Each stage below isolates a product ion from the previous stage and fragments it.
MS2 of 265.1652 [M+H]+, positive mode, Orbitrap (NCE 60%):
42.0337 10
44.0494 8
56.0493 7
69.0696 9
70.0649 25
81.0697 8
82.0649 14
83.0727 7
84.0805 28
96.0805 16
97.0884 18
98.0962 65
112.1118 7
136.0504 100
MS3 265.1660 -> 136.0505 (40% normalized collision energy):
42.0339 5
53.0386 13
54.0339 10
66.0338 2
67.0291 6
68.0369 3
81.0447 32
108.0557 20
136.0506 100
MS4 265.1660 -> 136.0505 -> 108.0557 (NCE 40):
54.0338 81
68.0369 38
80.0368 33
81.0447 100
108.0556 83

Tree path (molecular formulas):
C13H21N4O2+ -(C7H15NO)-> C6H6N3O+ -(CO)-> C5H6N3+
Question: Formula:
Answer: C13H20N4O2
Question: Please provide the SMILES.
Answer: COC1(C)CCCN(C(=O)Nc2ccnnc2C)C1
